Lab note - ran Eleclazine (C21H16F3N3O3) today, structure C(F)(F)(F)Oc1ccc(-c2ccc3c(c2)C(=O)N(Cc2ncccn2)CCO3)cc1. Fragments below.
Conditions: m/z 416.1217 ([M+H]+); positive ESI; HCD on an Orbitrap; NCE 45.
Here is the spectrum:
- Intense: 120.0555 [C6H6N3+]; 136.0868 [C7H10N3+]
- Moderate: 94.0523 [C5H6N2+]; 110.0711 [C5H8N3+]; 111.0551; 119.0603 [C7H7N2+]; 119.0854; 134.0711 [C7H8N3+]
- Faint: 56.0493 [C3H6N+]; 81.0445 [C4H5N2+]; 93.0445 [C5H5N2+]; 95.0602 [C5H7N2+]; 107.0601 [C6H7N2+]; 108.0680; 109.0759; 120.0887; 122.0711 [C6H8N3+]; 135.0792 [C7H9N3+]; 162.0662 [C8H8N3O+]; 416.1236 [C21H17F3N3O3+]
